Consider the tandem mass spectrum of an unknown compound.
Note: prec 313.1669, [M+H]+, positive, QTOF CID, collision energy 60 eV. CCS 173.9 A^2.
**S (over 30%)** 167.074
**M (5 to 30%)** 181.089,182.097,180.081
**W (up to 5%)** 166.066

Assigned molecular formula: C17H20N4O2
Structure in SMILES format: Cc1cccc(C(NC(=O)C(C)NC(N)=O)c2ccccn2)c1
